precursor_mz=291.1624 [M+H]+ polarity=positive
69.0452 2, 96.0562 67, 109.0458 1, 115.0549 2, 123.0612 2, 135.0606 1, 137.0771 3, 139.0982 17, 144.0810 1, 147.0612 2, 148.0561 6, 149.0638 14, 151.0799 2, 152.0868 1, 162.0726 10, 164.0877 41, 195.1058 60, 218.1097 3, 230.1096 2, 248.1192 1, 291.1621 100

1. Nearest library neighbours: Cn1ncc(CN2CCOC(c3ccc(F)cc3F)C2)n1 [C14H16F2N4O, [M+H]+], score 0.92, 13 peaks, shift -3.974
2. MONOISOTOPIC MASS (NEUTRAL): 290.1543
3. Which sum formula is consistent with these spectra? C15H19FN4O
4. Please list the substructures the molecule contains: tertiary amine; benzene ring; morpholine; aryl fluoride
5. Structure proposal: Cc1cc(C2CN(Cc3cnn(C)n3)CCO2)ccc1F
6. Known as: 2-(4-fluoro-3-methylphenyl)-4-[(2-methyl-2H-1,2,3-triazol-4-yl)methyl]morpholine
7. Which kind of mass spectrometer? Bruker timsTOF Pro 2
8. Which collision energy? 20/40/60 eV combined
9. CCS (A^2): 171.9
